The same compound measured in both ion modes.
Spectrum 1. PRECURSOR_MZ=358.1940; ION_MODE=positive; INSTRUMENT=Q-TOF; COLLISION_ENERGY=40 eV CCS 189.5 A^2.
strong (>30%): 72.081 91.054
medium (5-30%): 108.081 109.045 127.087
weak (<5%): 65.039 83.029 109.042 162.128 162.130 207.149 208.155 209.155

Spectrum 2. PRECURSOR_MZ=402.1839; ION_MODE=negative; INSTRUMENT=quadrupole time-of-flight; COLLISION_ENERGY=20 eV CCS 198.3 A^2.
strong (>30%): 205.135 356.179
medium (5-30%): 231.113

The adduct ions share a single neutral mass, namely 357.1867 from 358.1940 as [M+H]+, 357.1857 from 402.1839 as [M+HCOO]-.
- Best-fit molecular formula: C20H24FN3O2
- Which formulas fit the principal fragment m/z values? from the [M+H]+ precursor, 127.087 C6H11N2O+, 109.045 C7H6F+, 108.081 C7H10N+, 91.054 C7H7+, 72.081 C4H10N+
- Report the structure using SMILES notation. CCCC(NC(=O)NCc1ccc(F)cc1)C(=O)NCc1ccccc1
